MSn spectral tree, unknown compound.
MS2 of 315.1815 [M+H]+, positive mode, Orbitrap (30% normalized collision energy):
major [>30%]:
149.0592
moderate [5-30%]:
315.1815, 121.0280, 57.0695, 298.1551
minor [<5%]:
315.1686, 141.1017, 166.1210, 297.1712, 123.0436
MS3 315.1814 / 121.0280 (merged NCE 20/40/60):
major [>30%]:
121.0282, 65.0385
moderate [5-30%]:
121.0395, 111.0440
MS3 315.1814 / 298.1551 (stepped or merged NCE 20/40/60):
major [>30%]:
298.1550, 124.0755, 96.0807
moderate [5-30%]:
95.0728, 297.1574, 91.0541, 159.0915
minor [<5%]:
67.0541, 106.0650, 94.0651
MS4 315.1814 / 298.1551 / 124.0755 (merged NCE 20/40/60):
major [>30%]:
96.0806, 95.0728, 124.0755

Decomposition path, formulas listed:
C17H23N4O2+, minus C10H18N4 gives C7H5O2+
C17H23N4O2+, minus H3N gives C17H20N3O2+, minus C10H10N2O gives C7H10NO+
Elemental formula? C17H22N4O2. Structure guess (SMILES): CCOc1ccc(C(=O)NCc2cc(C)nc(N(C)C)n2)cc1.
